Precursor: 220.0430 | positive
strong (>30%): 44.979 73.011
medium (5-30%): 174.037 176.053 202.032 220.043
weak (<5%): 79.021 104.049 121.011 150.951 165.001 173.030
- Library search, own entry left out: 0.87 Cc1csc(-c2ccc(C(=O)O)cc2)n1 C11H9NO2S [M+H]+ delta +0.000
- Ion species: [M+H]+
- From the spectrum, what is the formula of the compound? C11H9NO2S
- Which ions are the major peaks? 202.032 C11H8NOS+; 176.053 C10H10NS+; 174.037 C10H8NS+
- Which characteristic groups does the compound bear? carboxylic acid; benzene ring; thiazole
- Compound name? 3-(5-methyl-1,3-thiazol-2-yl)benzoic acid
- Candidate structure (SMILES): Cc1cnc(-c2cccc(C(=O)O)c2)s1
- Instrument: Orbitrap ID-X
- Collision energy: 45% (normalized)
